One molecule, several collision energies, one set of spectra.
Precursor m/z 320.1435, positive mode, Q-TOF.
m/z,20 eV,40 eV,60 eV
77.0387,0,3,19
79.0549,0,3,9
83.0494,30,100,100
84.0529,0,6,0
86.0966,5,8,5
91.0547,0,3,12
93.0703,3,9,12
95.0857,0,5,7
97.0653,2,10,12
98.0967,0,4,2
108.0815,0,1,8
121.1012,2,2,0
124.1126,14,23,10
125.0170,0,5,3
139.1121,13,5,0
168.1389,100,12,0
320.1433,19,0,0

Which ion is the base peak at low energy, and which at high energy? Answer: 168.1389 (C10H18NO+) and 83.0494 (C5H7O+), respectively.
ADDUCT	[M+H]+
FRAGMENTS	168.1389 C10H18NO+; 139.1121 C9H15O+; 124.1126 C8H14N+; 97.0653 C6H9O+; 93.0703 C7H9+; 91.0547 C7H7+; 83.0494 C5H7O+; 77.0387 C6H5+
FORMULA	C16H21N3O2S
SMILES	CC1(C)C(NCc2nc(-c3ccsc3)no2)C2CCCOC21
NAME	8,8-dimethyl-N-{[3-(thiophen-3-yl)-1,2,4-oxadiazol-5-yl]methyl}-2-oxabicyclo[4.2.0]octan-7-amine
